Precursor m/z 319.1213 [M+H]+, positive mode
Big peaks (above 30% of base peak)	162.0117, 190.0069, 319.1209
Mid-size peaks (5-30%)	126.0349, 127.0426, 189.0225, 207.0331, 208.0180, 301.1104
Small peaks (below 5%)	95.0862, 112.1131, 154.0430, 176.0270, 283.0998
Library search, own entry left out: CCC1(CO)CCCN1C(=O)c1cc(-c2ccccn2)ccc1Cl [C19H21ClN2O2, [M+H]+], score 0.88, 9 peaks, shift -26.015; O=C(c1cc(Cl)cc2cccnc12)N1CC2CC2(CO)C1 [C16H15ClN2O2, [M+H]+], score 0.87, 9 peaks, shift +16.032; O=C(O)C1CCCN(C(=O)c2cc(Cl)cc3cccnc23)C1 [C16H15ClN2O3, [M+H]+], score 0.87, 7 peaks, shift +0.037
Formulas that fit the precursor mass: C13H20FN2O4P (-1.4 ppm), C17H19ClN2O2 (+1.6 ppm), C14H20ClFN2O3 (-2.0 ppm), C7H20ClFN8OS (-4.1 ppm), C11H21ClF2N2O4 (-5.6 ppm); 59 CHNOPSFCl formulas within 10 ppm
Formula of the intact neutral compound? C17H19ClN2O2
Can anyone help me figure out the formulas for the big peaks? 301.1104 C17H18ClN2O+; 207.0331 C10H8ClN2O+; 190.0069 C10H5ClNO+; 189.0225 C10H6ClN2+; 162.0117 C9H5ClN+; 127.0426 C9H5N+; 126.0349 C9H4N+; 112.1131 C7H14N+
Which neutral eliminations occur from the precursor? H2O (water) to 301.1104
Please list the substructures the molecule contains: amide; alcohol; benzene ring; pyridine; aryl chloride
Structure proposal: C1CCCC1(CO)CNC(=O)c1ccc(Cl)c2cccnc12
What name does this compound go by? 5-chloro-N-{[1-(hydroxymethyl)cyclopentyl]methyl}quinoline-8-carboxamide
Which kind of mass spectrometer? Bruker timsTOF Pro 2
CE: stepped 20/40/60 eV
Collision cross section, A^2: 174.3
